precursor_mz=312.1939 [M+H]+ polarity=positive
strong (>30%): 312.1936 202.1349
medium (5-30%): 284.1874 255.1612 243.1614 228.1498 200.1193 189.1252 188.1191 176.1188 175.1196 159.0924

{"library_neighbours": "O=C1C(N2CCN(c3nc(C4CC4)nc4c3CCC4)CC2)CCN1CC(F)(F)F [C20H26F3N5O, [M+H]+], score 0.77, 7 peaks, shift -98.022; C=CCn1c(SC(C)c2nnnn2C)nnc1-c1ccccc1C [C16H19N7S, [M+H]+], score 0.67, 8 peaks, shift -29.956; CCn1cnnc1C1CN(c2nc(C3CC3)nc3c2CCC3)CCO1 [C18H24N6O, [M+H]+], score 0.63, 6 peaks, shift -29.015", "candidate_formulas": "C16H21N7 (+2.5 ppm), C14H31Cl2N3 (-9.3 ppm), C10H26ClN7O2 (+9.6 ppm), C17H26FNO3 (-9.8 ppm); 22 CHNOPSFCl formulas within 10 ppm", "formula": "C16H21N7", "precursor_ion": "C16H22N7+", "smiles": "c1nc(N2CCN(c3nc(C4CC4)nc4c3CCC4)CC2)n[nH]1", "name": "1-{2-cyclopropyl-5H,6H,7H-cyclopenta[d]pyrimidin-4-yl}-4-(1H-1,2,4-triazol-3-yl)piperazine", "instrument": "Bruker timsTOF Pro 2", "collision_energy": "40 eV", "ccs": "177.9"}
